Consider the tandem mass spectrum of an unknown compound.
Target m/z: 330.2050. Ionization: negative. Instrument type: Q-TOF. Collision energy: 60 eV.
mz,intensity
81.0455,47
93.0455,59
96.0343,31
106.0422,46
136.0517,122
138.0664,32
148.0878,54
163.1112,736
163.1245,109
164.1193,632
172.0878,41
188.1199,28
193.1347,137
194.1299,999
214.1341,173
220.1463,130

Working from [M-H]-: M = 330.2050 + 1.0073 = 331.2123 Da.
10 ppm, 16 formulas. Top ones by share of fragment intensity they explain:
C16H25N7O +0.7 ppm, 100%
C13H26FN7O2 -2.8 ppm, 94%
C14H30N5O2P -4.3 ppm, 94%
C16H30FN3OS +8.8 ppm, 94%
The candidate C16H25N7O wins on explained fragment intensity; error +0.7 ppm, RDBE 8.
With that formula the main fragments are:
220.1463 C12H18N3O-, loss of C4H6N4
214.1341 C13H16N3-, loss of C3H8N4O
194.1299 C10H16N3O-, loss of C6H8N4
193.1347 C11H17N2O-, loss of C5H7N5
164.1193 C9H14N3-, loss of C7H10N4O
163.1245 C10H15N2-, loss of C6H9N5O
148.0878 C8H10N3-, loss of C8H14N4O
136.0517 C6H6N3O-, loss of C10H18N4
93.0455 C5H5N2-, loss of C11H19N5O
For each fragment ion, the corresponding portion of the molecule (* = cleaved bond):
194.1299 *N(*)c1cc(COC)nc(C(C)(C)C)n1
This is 2-tert-butyl-4-(methoxymethyl)-6-{3-[(1H-1,2,3,4-tetrazol-5-yl)methyl]pyrrolidin-1-yl}pyrimidine (C16H25N7O): c1(N2CCC(Cc3nnn[nH]3)C2)cc(COC)nc(C(C)(C)C)n1
